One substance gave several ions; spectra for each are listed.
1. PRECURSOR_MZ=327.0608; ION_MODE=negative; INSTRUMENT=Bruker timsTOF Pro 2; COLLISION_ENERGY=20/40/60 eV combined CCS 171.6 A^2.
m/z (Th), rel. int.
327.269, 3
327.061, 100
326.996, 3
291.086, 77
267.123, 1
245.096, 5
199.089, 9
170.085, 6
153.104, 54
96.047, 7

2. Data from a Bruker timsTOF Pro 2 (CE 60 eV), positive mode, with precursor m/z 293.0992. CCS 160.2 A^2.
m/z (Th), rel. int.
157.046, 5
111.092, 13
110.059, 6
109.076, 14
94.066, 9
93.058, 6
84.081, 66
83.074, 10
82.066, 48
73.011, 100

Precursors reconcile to 292.0914 from 327.0608 as [M+Cl]-, 292.0919 from 293.0992 as [M+H]+.
Which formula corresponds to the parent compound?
C11H20N2O3S2
Exercise: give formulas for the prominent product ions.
from the [M+H]+ precursor, 111.092 C6H11N2+, 109.076 C6H9N2+, 84.081 C5H10N+, 82.066 C5H8N+, 73.011 C3H5S+
SMILES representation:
CCS(=O)(=O)N1CCCC(C(=O)NC2CSC2)C1
